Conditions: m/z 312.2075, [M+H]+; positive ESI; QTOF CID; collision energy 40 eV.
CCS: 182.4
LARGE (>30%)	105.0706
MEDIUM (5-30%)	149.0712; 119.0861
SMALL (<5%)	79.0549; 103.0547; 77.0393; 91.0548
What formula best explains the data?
C19H25N3O
Proposed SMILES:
CC(C)Cc1ccccc1CNC(=O)c1cc(C2CC2)n(C)n1
